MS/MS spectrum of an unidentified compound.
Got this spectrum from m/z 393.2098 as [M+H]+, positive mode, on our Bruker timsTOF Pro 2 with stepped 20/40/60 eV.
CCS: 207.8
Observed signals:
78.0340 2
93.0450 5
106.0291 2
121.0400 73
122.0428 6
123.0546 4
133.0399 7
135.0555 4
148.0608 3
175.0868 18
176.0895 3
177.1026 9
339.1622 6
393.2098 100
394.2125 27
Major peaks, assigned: 339.1622 C19H20FN4O+; 177.1026 C10H13N2O+; 175.0868 C10H11N2O+; 135.0555 C7H7N2O+; 133.0399 C7H5N2O+; 123.0546 C6H7N2O+; 121.0400 C6H5N2O+; 93.0450 C5H5N2+
Suggest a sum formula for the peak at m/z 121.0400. C6H5N2O+
To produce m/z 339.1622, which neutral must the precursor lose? C4H6
Best-fit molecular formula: C23H25FN4O
SMILES: O=C(c1ccc(NCC2CC2)nc1)N1CCC(c2c[nH]c3cc(F)ccc23)CC1
